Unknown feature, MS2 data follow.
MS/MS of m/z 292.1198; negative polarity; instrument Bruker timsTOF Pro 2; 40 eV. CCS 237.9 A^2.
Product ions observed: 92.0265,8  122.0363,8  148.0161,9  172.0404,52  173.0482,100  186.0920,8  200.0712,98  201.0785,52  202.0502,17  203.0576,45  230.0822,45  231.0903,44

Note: [M-H]- assumed; M = 292.1198 + 1.0073 = 293.1271 Da.
With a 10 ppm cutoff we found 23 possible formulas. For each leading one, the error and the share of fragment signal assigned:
C8H19N7O3S +0.2 ppm, 98%
C15H19NO5 +2.6 ppm, 100%
C13H16FN5O2 -5.9 ppm, 100%
C8H16FN7O4 +7.8 ppm, 100%
C8H19F4N5S -9.1 ppm, 97%
Candidate C15H19NO5 preferred (+2.6 ppm, RDBE 7); candidates such as C13H16FN5O2 achieve the same coverage only with more heteroatom kinds.
Product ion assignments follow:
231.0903 C13H13NO3-, loss of C2H5O2
230.0822 C13H12NO3-, loss of C2H6O2
203.0576 C11H9NO3-, loss of C4H9O2
202.0502 C11H8NO3-, loss of C4H10O2
200.0712 C12H10NO2-, loss of C3H8O3
186.0920 C12H12NO-, loss of C3H6O4
173.0482 C10H7NO2-, loss of C5H11O3
172.0404 C10H6NO2-, loss of C5H12O3
148.0161 C8H4O3-, loss of C7H14NO2
Structural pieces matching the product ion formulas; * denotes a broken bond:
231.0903 *c1ccc(C(=O)N2CCCCC2C(=O)O)c(*)c1
230.0822 *c1ccc(C(=O)N2CCCCC2C(=O)O)c(*)c1
Match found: C15H19NO5 / COc1ccc(C(=O)N2CCCCC2C(=O)O)c(OC)c1
